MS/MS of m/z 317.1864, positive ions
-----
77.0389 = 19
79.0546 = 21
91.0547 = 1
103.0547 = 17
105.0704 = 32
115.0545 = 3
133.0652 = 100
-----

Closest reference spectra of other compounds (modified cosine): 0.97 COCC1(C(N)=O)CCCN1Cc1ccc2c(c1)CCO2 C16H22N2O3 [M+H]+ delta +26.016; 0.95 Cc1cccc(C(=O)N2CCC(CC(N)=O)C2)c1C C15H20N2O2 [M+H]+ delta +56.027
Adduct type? [M+H]+
Formula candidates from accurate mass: C18H24N2O3 (+1.4 ppm), C16H26F2N2S (+2.0 ppm), C8H25FN8O2S (-4.4 ppm), C18H27ClF2 (+6.9 ppm), C18H24F4 (-7.2 ppm); 24 CHNOPSFCl formulas within 10 ppm
What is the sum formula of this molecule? C18H24N2O3
Lost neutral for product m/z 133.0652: C9H16N2O2
Substructure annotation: amide, tertiary amine, benzene ring, piperazine
Output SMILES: O=C(C1CCCO1)N1CCN(Cc2ccc3c(c2)CCO3)CC1
What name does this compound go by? 1-[(2,3-dihydro-1-benzofuran-5-yl)methyl]-4-(oxolane-2-carbonyl)piperazine
Instrument: Bruker timsTOF Pro 2
Which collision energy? 60 eV
CCS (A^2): 180.1
